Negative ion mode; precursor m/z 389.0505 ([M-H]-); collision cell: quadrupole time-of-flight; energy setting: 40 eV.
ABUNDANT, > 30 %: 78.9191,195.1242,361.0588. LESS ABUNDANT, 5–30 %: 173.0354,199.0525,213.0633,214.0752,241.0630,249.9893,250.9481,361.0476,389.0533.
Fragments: 361.0588 C17H18BrN2O2-; 361.0476 C18H18BrO3-; 250.9481 C9H4BrN2O2-; 249.9893 C11H9BrNO-; 241.0630 C13H9N2O3-; 214.0752 C12H10N2O2-; 173.0354 C9H5N2O2-; 78.9191 Br-
Formula: C18H19BrN2O3
Rdbe: 10
Smiles: O=C1COc2cc(C(=O)N3CC(C4CC4)C3C3CC3)c(Br)cc2N1
